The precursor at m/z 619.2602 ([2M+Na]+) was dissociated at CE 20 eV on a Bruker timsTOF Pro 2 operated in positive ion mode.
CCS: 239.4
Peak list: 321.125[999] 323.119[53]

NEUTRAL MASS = 298.1351
FORMULA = C14H22N2O3S
